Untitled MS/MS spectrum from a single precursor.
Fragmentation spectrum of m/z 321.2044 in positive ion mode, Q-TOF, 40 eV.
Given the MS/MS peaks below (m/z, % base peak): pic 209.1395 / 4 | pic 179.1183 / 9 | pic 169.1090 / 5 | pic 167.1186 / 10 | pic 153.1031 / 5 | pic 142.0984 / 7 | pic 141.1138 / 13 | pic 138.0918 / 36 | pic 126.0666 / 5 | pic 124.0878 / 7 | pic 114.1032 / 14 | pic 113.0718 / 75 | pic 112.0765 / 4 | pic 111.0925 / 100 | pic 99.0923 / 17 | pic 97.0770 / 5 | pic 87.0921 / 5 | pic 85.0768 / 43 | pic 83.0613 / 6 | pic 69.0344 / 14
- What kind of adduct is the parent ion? [M+H]+
- Which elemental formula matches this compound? C15H24N6O2
- What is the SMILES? CC(C)(C)c1nnnn1CC(=O)N1CCN(C(=O)C2CC2)CC1
